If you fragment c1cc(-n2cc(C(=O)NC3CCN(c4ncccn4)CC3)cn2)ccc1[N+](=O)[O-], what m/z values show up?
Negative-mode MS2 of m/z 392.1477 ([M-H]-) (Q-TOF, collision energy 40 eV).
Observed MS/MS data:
**> 30 %** 161.036, 137.036
**5–30 %** 202.027, 188.052, 188.046
**≤ 5 %** 131.036
